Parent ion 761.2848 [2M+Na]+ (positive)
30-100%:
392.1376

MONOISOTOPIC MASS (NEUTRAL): 369.1477
Which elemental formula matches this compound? C23H19N3O2
Instrument: Bruker timsTOF Pro 2
Collision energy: 20 eV
Collision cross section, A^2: 257.1
